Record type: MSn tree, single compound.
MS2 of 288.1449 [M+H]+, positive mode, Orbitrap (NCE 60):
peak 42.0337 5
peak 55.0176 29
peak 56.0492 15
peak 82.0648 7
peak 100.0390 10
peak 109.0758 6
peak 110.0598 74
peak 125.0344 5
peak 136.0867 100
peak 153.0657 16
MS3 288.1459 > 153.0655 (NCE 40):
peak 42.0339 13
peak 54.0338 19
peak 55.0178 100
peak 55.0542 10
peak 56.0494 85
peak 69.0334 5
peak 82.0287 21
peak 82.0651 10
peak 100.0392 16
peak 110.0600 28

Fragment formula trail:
C14H18N5O2+ -(C7H9N3)-> C7H9N2O2+
FORMULA: C14H17N5O2
SMILES: CCn1cc(CNc2ncnc3c2CCC3)c(=O)[nH]c1=O
